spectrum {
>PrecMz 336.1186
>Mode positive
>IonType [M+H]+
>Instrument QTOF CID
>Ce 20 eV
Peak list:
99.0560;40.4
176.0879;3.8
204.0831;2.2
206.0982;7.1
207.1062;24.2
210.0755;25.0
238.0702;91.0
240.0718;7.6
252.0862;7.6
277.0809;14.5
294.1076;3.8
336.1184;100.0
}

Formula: C16H18FN3O2S
Groups: lactam; thioether; benzene ring; aryl fluoride
Smiles: n1c(CSC2CCCN(c3ccc(F)cc3C)C2=O)noc1C
Name: 1-(4-fluoro-2-methylphenyl)-3-{[(5-methyl-1,2,4-oxadiazol-3-yl)methyl]sulfanyl}piperidin-2-one
